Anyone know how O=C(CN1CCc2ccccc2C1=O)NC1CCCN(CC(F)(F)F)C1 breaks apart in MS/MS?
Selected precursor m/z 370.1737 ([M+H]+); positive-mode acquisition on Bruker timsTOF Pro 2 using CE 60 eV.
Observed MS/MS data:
91.0549 (88), 103.0548 (46), 105.0704 (34), 115.0548 (50), 117.0577 (53), 119.0496 (117), 130.0657 (289), 131.0494 (64), 132.0813 (179), 133.0649 (27), 142.0654 (46), 145.0526 (218), 160.0761 (999), 166.0838 (24)
Collision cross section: 180.8
